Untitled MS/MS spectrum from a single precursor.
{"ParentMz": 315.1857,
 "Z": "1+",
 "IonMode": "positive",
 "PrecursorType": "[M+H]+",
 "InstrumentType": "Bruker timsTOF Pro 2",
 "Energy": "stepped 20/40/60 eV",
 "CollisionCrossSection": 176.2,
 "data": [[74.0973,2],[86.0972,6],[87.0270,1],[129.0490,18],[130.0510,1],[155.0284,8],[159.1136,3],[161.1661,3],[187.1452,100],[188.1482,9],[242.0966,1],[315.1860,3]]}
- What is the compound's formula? C14H26N4O2S
- SMILES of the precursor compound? CCN(CC)CCC(CO)NC(=O)Nc1nc(C)c(C)s1
- Compound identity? 3-[4-(diethylamino)-1-hydroxybutan-2-yl]-1-(4,5-dimethyl-1,3-thiazol-2-yl)urea
